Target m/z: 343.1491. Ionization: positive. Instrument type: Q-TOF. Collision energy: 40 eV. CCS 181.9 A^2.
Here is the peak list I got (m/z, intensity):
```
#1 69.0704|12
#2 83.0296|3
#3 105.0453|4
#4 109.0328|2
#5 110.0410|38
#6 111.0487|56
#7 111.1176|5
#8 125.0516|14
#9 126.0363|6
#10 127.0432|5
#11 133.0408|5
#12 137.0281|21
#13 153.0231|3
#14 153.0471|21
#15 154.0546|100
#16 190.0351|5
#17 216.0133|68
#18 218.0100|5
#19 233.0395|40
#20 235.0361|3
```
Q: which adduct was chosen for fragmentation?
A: [M+H]+
Q: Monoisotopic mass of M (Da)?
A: 342.1413
Q: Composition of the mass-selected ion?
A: C16H24FN2O3S+
Q: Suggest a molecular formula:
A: C16H23FN2O3S
Q: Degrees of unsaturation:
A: 6
Q: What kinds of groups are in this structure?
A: amide, aniline nitrogen, sulfonamide, benzene ring, aryl fluoride
Q: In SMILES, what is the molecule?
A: C1CCCCC(C)(NC(=O)c2ccc(F)c(NS(C)(=O)=O)c2)C1
